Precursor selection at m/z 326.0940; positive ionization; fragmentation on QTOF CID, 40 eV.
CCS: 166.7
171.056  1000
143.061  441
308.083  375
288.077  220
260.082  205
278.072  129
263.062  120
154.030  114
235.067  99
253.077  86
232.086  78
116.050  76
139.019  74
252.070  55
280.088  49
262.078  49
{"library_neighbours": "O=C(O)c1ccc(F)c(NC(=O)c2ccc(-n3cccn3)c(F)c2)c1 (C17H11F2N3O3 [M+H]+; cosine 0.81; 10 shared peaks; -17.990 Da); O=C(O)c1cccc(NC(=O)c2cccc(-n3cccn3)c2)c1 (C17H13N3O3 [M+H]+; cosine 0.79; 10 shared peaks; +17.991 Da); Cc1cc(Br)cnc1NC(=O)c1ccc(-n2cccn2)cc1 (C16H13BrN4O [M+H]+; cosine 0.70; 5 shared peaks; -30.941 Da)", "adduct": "[M+H]+", "formula": "C17H12FN3O3", "precursor_ion": "C17H13FN3O3+", "smiles": "O=C(O)c1ccc(F)c(NC(=O)c2cccc(-n3cccn3)c2)c1", "name": "4-fluoro-3-[3-(1H-pyrazol-1-yl)benzamido]benzoic acid"}
